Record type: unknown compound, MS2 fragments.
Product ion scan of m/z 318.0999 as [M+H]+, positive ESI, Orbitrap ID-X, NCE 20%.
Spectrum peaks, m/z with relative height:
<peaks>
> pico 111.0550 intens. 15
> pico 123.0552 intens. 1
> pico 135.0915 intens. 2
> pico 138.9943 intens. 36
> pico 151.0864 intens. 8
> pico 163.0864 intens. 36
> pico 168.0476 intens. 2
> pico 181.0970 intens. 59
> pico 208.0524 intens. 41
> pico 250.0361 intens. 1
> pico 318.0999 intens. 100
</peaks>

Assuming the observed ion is [M+H]+, M is 318.0999 - 1.0073 = 317.0926 Da.
5 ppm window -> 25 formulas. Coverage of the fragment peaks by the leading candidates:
C15H16N3O3P -1.0 ppm, 99%
C16H16ClN3O2 -1.5 ppm, 99%
C11H13F2N5O4 -3.0 ppm, 98%
C9H16ClN9S -3.7 ppm, 92%
C12H17FN3O4P -4.6 ppm, 98%
NOTE: C16H16ClN3O2 and C15H16N3O3P tie on coverage -> reporting C16H16ClN3O2 (-1.5 ppm, RDBE 10)
Major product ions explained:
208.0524 C11H11ClNO+, loss of C5H6N2O
163.0864 C9H11N2O+, loss of C7H6ClNO
151.0864 C8H11N2O+, loss of C8H6ClNO
138.9943 C7H4ClO+, loss of C9H13N3O
111.0550 C5H7N2O+, loss of C11H10ClNO
Which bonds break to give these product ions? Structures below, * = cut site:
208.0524 *CC1CN(C(=O)c2ccccc2Cl)C1
163.0864 *CC(C*)Cn1nc(C)ccc1=O
138.9943 *C(=O)c1ccccc1Cl
111.0550 *n1nc(C)ccc1=O
ID: Cc1ccc(=O)n(CC2CN(C(=O)c3ccccc3Cl)C2)n1  FORMULA: C16H16ClN3O2
Isomers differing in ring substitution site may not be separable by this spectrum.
